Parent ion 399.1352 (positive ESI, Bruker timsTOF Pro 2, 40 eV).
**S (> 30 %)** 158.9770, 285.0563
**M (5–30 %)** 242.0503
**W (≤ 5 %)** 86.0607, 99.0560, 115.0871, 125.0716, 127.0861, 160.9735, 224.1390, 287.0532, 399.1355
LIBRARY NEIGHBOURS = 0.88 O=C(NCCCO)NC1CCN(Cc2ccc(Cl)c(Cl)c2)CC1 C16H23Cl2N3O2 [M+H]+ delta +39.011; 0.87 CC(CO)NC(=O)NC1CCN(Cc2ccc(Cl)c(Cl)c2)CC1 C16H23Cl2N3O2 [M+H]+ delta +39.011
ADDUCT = [M+H]+
FORMULA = C18H24Cl2N4O2
SMILES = O=C1CCN(C(=O)NC2CCN(Cc3ccc(Cl)c(Cl)c3)CC2)CCN1
